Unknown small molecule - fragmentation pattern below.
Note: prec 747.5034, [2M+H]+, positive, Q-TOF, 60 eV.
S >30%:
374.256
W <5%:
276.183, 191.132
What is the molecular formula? C20H31N5O2
Tentative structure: O=C1CCCN1C1CCN(c2nnc(C3CC3)n2CC2CCCCO2)CC1
